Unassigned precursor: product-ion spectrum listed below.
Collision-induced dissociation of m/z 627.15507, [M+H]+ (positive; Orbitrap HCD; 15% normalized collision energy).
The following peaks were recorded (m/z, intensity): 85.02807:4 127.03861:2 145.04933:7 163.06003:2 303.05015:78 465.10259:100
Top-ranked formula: C27H30O17. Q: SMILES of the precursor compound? O=c1c(OC2OC(CO)C(O)C(O)C2O)c(-c2ccc(OC3OC(CO)C(O)C(O)C3O)c(O)c2)oc2cc(O)cc(O)c12. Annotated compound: Quercetin 3,4'-diglucoside.
